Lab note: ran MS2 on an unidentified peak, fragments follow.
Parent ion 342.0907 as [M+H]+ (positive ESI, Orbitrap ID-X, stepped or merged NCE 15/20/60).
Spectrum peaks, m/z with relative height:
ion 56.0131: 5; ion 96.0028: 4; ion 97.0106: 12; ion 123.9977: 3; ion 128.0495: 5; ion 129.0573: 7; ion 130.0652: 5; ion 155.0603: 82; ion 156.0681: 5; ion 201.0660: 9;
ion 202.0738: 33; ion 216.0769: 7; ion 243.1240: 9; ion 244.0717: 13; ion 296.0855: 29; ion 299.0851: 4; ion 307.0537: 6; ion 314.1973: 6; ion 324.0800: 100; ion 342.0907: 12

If [M+H]+ is correct, the neutral compound is 342.0907 - 1.0073 = 341.0834 Da.
Candidates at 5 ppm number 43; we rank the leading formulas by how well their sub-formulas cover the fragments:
C17H15N3O3S 0.0 ppm, 96%
C9H17ClFN7O2S -0.8 ppm, 95%
C12H16ClN7OS +2.5 ppm, 81%
C11H16N7O2PS +3.1 ppm, 81%
C14H13F2N3O5 +3.2 ppm, 79%
best_formula=C17H15N3O3S ppm_error=0.0 rdbe=12
The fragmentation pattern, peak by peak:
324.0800 C17H14N3O2S+, loss of water (H2O)
296.0855 C16H14N3OS+, loss of formic acid (or H2O + CO) (CH2O2)
244.0717 C12H10N3O3+, loss of C5H6S
202.0738 C11H10N2O2+, loss of C6H6NOS
155.0603 C10H7N2+, loss of C7H9NO3S
Substructure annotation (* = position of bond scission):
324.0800 *C(=O)c1ccn(-c2cccc(CNC(=O)Cc3cccs3)c2)n1
296.0855 *c1ccn(-c2cccc(CNC(=O)Cc3cccs3)c2)n1
244.0717 *C(=O)NCc1cccc(-n2ccc(C(=O)O)n2)c1
202.0738 *Cc1cccc(-n2ccc(C(=O)O)n2)c1
Structure: O=C(Cc1cccs1)NCc1cccc(-n2ccc(C(=O)O)n2)c1 (C17H15N3O3S).
